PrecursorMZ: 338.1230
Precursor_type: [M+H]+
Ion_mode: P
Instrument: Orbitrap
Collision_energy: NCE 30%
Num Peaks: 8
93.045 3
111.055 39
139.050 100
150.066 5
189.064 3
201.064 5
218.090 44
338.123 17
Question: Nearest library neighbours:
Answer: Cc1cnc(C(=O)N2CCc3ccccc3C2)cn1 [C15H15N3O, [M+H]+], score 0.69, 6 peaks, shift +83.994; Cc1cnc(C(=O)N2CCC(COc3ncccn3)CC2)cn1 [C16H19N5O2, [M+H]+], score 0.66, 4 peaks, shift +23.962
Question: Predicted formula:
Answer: C15H14F3N5O
Question: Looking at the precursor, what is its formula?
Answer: C15H15F3N5O+
Question: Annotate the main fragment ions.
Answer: 218.090 C9H11F3N3+, 201.064 C9H8F3N2+, 189.064 C8H8F3N2+, 150.066 C7H8N3O+, 93.045 C5H5N2+
Question: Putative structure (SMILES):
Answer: Nc1cccnc1C(=O)N1CCC(c2nccc(C(F)(F)F)n2)C1
